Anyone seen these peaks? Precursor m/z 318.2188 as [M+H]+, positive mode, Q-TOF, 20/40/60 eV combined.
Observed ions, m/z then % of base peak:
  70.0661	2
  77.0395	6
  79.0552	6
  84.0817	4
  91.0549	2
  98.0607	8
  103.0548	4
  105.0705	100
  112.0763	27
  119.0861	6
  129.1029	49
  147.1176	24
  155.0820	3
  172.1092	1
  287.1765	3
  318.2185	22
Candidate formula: C18H27N3O2. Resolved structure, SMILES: CC(C)Cc1ccccc1CNC(=O)NC1CCC(=O)N(C)C1.
